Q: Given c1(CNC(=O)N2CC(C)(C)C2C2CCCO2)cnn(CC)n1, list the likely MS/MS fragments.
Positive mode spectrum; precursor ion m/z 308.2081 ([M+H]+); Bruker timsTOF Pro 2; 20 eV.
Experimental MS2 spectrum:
71.0497: 57 C4H7O+, 97.0653: 35 C6H9O+, 110.0717: 95 C5H8N3+, 111.0443: 39 C6H7O2+, 127.0980: 48 C5H11N4+, 138.1281: 406 C9H16N+, 139.1120: 517 C9H15O+, 153.0774: 53 C6H9N4O+, 154.1230: 53 C9H16NO+, 156.1386: 1000 C9H18NO+, 182.1171: 451 C10H16NO2+, 308.2084: 988 C15H26N5O2+
CCS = 176.8
